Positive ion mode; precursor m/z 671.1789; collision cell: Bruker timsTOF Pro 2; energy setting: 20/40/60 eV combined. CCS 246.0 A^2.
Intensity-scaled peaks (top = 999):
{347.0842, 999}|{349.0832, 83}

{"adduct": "[2M+Na]+", "formula": "C15H17FN2O3S"}
